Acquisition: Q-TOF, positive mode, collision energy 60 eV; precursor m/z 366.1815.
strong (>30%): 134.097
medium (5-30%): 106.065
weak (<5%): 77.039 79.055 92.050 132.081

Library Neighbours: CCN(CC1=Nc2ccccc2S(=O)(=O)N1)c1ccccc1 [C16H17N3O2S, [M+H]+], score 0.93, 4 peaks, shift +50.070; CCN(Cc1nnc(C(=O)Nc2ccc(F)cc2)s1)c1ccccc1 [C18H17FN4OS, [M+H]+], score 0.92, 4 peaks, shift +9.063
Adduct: [M+H]+
Candidate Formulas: C21H23N3O3 (+0.8 ppm), C19H20FN7 (-6.0 ppm), C18H33Cl2NS (+8.6 ppm); 55 CHNOPSFCl formulas within 10 ppm
Formula: C21H23N3O3
Rdbe: 12
Smiles: COc1cccc(-c2nc(C(=O)OCCCc3cccc(C)n3)c(C)[nH]2)c1
